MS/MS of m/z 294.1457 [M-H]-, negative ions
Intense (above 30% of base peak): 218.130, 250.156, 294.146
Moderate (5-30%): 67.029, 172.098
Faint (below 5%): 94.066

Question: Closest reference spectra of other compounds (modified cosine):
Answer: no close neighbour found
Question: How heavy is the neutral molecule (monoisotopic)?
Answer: 295.1532
Question: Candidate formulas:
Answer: C12H23F2N3OS (0.0 ppm), C14H21N3O4 (-0.8 ppm), C11H22FN3O5 (-4.7 ppm), C12H20F3N3O2 (+7.5 ppm); 21 CHNOPSFCl formulas within 10 ppm
Question: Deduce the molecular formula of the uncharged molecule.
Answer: C14H21N3O4
Question: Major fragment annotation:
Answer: 250.156 C13H20N3O2-; 218.130 C12H16N3O-; 172.098 C8H14NO3-; 67.029 C3H3N2-
Question: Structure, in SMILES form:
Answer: n1cccn1C(C)C(=O)N1CCCC(COC)(C(=O)O)C1
Question: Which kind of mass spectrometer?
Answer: Bruker timsTOF Pro 2
Question: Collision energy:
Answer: stepped 20/40/60 eV
Question: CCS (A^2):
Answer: 252.6
